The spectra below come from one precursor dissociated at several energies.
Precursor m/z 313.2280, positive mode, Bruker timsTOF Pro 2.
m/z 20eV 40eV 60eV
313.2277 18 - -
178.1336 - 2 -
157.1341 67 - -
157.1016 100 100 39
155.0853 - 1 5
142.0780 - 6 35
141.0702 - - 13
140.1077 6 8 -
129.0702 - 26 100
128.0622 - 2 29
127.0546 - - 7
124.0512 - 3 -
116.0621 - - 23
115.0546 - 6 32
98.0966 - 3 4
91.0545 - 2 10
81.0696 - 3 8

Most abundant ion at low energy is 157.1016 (C12H13+); at high energy it is 129.0702 (C10H9+).
Adduct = [M+H]+
Formula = C20H28N2O
Smiles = CC(=O)NC1CCC(NC2CC3CCCc4cccc2c43)CC1
Name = N-{4-[(1,2,2a,3,4,5-hexahydroacenaphthylen-1-yl)amino]cyclohexyl}acetamide
